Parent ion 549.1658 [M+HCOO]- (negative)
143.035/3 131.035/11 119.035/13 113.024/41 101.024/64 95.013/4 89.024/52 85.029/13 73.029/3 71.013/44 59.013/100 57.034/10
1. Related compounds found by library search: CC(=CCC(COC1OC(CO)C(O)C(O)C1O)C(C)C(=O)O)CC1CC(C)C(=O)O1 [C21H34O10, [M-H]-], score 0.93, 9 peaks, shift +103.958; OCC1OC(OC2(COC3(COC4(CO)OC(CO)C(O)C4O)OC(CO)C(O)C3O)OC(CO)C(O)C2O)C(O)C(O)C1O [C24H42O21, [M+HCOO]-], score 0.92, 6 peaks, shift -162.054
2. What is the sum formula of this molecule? C18H32O16
3. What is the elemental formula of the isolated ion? C19H33O18-
4. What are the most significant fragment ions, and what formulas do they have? 101.024 C4H5O3-; 89.024 C3H5O3-; 59.013 C2H3O2-
5. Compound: Melezitose
6. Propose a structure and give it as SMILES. OCC1OC(OC2C(O)C(CO)OC2(CO)OC2OC(CO)C(O)C(O)C2O)C(O)C(O)C1O
7. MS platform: Orbitrap ID-X
8. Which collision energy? NCE 60%
